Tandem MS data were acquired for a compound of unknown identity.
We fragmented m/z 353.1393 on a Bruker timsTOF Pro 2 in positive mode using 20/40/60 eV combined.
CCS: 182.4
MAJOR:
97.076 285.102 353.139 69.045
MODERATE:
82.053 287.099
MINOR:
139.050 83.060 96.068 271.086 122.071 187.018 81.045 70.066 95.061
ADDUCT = [M+H]+
FORMULA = C14H20N6O3S
SMILES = CN1CCN(S(=O)(=O)c2cc(C(N)=O)n(C)c2)CC1c1ncc[nH]1
